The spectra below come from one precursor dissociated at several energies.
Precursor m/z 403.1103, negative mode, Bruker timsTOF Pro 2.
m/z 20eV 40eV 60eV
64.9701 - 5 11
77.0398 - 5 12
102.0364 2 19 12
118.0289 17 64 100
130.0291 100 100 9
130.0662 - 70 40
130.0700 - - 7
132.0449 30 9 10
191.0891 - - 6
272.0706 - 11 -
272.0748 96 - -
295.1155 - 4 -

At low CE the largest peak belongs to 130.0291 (C8H4NO-); by high CE, 118.0289 (C7H4NO-) is largest.
adduct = [M-H]-
fragments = 272.0748 C15H14NO2S-, 132.0449 C8H6NO-, 130.0662 C9H8N-, 130.0291 C8H4NO-, 118.0289 C7H4NO-, 102.0364 C7H4N-, 77.0398 C6H5-, 64.9701 HO2S-
formula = C23H20N2O3S
smiles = O=S(=O)(Cc1noc2ccccc12)N1CCc2ccccc2C1c1ccccc1
name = (1S)-2-[(1,2-benzoxazol-3-yl)methanesulfonyl]-1-phenyl-1,2,3,4-tetrahydroisoquinoline
